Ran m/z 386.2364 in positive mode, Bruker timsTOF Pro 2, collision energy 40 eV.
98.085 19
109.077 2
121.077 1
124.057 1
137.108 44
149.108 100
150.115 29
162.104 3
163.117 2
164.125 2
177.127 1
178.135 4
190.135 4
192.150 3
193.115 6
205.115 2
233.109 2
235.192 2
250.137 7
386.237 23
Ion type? [M+H]+. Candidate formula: C21H28FN5O. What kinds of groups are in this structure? amide, tertiary amine, benzene ring, piperazine, imidazole, aryl fluoride. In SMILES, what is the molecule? Cc1nc2n(c1CN1CCN(C(C(N)=O)c3ccc(F)cc3)CC1)CCCC2.
